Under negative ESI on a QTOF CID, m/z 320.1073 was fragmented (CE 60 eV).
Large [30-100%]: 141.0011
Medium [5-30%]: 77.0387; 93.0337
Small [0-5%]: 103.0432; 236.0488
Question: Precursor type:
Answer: [M-H]-
Question: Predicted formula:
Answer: C15H19N3O3S
Question: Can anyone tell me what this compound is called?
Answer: N-[5-methyl-1-(oxan-4-yl)-1H-pyrazol-4-yl]benzenesulfonamide
Question: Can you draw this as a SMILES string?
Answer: Cc1c(NS(=O)(=O)c2ccccc2)cnn1C1CCOCC1
